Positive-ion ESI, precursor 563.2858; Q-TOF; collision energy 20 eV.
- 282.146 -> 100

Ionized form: [2M+H]+. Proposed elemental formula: C14H15N7. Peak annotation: 282.146 C14H16N7+.
